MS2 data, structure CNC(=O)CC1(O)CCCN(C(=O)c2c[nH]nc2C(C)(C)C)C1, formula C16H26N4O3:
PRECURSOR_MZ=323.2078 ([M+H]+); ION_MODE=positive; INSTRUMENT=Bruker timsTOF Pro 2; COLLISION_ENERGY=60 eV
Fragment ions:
79.054 4 C6H7+
80.049 5 C5H6N+
81.044 3 C4H5N2+
81.058 6 C5H7N+
82.065 7 C5H8N+
95.024 53 C4H3N2O+
96.081 100 C6H10N+
106.066 4 C7H8N+
107.061 4 C6H7N2+
108.068 18 C6H8N2+
109.040 9 C5H5N2O+
121.040 6 C6H5N2O+
124.076 7 C7H10NO+
126.091 3 C7H12NO+
133.076 8 C8H9N2+
135.056 12 C7H7N2O+
136.063 40 C7H8N2O+
138.092 3 C8H12NO+
151.087 85 C8H11N2O+
155.118 3 C8H15N2O+
CCS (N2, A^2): 175.8
